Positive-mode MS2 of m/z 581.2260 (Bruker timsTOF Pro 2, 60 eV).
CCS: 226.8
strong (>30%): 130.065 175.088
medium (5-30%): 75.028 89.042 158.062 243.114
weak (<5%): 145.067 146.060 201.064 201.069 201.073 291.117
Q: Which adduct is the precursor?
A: [2M+H]+
Q: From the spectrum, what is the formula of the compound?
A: C15H18N2O2S
Q: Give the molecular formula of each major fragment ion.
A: 243.114 C14H15N2O2+, 175.088 C10H11N2O+, 130.065 C9H8N+, 89.042 C4H9S+, 75.028 C3H7S+
Q: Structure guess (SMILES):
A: CSC(C)CC(=O)NCc1cc(=O)[nH]c2ccccc12
